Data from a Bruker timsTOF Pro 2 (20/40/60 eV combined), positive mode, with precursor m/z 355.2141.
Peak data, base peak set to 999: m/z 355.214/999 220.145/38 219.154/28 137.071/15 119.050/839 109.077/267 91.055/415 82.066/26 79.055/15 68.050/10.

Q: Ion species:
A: [M+H]+
Q: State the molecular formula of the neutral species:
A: C20H26N4O2
Q: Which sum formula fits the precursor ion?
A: C20H27N4O2+
Q: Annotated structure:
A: Cc1cc(C)n(CC(=O)N2CCC(NC(=O)c3ccccc3C)CC2)n1
